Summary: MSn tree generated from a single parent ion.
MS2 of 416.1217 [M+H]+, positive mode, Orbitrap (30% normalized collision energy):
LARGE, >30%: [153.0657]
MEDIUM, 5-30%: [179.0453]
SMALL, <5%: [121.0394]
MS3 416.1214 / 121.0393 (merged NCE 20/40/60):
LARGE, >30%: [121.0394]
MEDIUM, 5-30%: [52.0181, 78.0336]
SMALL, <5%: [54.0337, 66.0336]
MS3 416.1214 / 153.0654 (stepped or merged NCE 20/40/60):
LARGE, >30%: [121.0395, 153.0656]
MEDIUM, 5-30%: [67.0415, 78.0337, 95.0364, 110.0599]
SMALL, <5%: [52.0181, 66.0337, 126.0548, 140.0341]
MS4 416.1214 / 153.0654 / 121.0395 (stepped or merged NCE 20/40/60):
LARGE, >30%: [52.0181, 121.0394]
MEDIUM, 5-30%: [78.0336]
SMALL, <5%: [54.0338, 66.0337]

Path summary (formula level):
C21H17F3N3O3+, minus C15H12F3NO2 gives C6H5N2O+
C21H17F3N3O3+, minus C14H8F3NO gives C7H9N2O2+, minus CH4O gives C6H5N2O+
{"formula": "C21H16F3N3O3", "smiles": "COc1ccncc1C(=O)NC(=O)Nc1ccc(-c2ccccc2)c(C(F)(F)F)c1", "name": "S1P1 Agonist III"}
